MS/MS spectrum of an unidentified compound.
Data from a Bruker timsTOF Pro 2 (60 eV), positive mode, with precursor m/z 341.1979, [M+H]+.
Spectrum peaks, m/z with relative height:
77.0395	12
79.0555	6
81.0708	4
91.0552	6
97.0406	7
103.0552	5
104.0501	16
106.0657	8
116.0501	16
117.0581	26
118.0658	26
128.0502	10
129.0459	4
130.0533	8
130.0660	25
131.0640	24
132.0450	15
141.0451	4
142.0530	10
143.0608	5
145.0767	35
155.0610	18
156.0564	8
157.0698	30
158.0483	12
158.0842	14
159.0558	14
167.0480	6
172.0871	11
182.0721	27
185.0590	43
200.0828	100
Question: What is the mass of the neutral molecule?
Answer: 340.1899
Question: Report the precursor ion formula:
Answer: C19H25N4O2+
Question: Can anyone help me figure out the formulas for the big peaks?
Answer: 200.0828 C11H10N3O+, 182.0721 C11H8N3+, 145.0767 C9H9N2+, 118.0658 C8H8N+, 117.0581 C8H7N+
Question: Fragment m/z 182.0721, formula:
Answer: C11H8N3+
Question: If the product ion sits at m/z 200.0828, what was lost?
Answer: C8H15NO
Question: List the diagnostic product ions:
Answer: 77.0395 = phenyl
Question: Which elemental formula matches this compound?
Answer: C19H24N4O2
Question: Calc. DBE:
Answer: 10
Question: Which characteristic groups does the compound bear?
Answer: urea, benzene ring, pyrazole
Question: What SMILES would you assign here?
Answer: c1(NC(=O)N2CCOCC3(CCC3)C2)cnn(C)c1-c1ccccc1
Question: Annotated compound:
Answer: N-(1-methyl-5-phenyl-1H-pyrazol-4-yl)-6-oxa-9-azaspiro[3.6]decane-9-carboxamide
